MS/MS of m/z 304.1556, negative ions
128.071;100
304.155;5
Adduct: [M-H]-
Neutral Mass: 305.1627
Formula: C17H23NO4
Precursor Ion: C17H22NO4-
Fragments: 128.071 C6H10NO2-
Groups: carboxylic acid; amide; benzene ring; piperidine
Name: 1-{2-[2-(propan-2-yloxy)phenyl]acetyl}piperidine-2-carboxylic acid
Smiles: CC(C)Oc1ccccc1CC(=O)N1CCCCC1C(=O)O
Instrument: Bruker timsTOF Pro 2
Collision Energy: 20/40/60 eV combined
Ccs: 249.8
